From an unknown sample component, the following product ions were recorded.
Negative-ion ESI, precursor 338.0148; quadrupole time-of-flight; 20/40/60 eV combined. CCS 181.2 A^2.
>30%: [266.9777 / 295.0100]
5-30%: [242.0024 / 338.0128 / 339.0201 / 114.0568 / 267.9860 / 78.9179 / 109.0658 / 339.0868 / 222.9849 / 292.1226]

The [M-H]- assignment implies a neutral mass of 338.0148 + 1.0073 = 339.0221 Da.
Elemental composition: C13H14BrN3O3, +0.7 ppm, RDBE 8.
Taking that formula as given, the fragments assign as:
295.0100 C12H12BrN2O2-, loss of isocyanic acid (CHNO)
267.9860 C10H9BrN2O2-, loss of C3H4NO
266.9777 C10H8BrN2O2-, loss of C3H5NO
114.0568 C5H8NO2-, loss of C8H5BrN2O
78.9179 Br-, loss of C13H13N3O3; bromide
Pretty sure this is N-(4-bromo-2-methylphenyl)-2-(2,4-dioxo-1,3-diazinan-1-yl)acetamide, C13H14BrN3O3, SMILES Cc1cc(Br)ccc1NC(=O)CN1CCC(=O)NC1=O.
